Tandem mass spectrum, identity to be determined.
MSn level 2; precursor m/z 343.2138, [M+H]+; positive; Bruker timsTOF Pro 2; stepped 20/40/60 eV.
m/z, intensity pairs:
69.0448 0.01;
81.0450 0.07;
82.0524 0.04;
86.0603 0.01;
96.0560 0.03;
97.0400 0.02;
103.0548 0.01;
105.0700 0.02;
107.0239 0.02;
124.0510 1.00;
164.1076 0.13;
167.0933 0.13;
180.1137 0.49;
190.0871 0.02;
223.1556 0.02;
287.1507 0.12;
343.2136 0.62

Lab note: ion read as [M+H]+, so M = 343.2138 - 1.0073 = 342.2065 Da.
Of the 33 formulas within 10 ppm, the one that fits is C19H26N4O2 (+2.8 ppm, RDBE 9).
Peak-by-peak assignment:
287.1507 C15H19N4O2+, loss of C4H8
180.1137 C9H14N3O+, loss of C10H13NO
167.0933 C7H11N4O+, loss of C12H16O
164.1076 C10H14NO+, loss of C9H13N3O
124.0510 C5H6N3O+, loss of C14H21NO
96.0560 C4H6N3+, loss of C15H21NO2
82.0524 C4H6N2+, loss of C15H21N2O2
81.0450 C4H5N2+, loss of C15H22N2O2
This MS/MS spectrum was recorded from CCC(C)n1ncc(NC(=O)N2CCOCC2c2ccccc2)c1C, which has the formula C19H26N4O2.
Chiral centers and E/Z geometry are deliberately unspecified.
